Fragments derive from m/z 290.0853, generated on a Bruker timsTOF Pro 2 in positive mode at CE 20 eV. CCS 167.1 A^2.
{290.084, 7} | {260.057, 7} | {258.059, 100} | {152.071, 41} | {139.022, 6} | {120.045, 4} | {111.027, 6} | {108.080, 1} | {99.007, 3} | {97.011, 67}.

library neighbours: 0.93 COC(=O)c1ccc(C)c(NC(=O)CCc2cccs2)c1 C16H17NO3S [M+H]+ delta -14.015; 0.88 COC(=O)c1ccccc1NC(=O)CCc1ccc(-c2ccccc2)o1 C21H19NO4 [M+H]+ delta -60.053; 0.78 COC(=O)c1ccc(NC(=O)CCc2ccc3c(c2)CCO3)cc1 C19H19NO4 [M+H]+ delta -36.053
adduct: [M+H]+
neutral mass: 289.0773
formula: C15H15NO3S
fragments: 258.059 C14H12NO2S+; 152.071 C8H10NO2+; 139.022 C7H7OS+; 111.027 C6H7S+; 97.011 C5H5S+
rdbe: 9
groups: ester, amide, methoxy, benzene ring, thiophene
smiles: COC(=O)c1cccc(NC(=O)CCc2cccs2)c1
